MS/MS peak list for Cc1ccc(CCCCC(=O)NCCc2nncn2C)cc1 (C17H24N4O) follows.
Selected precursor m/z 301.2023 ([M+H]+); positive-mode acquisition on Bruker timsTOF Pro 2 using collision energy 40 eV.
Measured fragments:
98.072  58 [C4H8N3+], 105.070  6 [C8H9+], 110.072  100 [C5H8N3+], 127.099  63 [C5H11N4+], 131.086  13 [C10H11+]
